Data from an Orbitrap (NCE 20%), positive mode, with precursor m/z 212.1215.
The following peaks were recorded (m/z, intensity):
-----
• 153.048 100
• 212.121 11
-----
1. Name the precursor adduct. [M+H]+
2. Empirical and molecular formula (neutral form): C10H17N3S
3. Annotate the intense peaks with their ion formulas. 153.048 C7H9N2S+
4. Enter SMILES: CCCNC1CCc2nc(N)sc2C1
